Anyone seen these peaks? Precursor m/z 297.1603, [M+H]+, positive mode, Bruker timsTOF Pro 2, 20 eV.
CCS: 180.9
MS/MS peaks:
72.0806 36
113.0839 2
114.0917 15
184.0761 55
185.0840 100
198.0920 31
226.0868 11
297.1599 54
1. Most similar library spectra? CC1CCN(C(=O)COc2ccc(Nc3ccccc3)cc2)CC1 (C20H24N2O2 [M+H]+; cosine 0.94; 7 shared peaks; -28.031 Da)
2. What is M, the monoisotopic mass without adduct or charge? 296.1525
3. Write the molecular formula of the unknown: C18H20N2O2
4. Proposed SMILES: O=C(COc1ccc(Nc2ccccc2)cc1)N1CCCC1
5. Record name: 2-[4-(phenylamino)phenoxy]-1-(pyrrolidin-1-yl)ethan-1-one
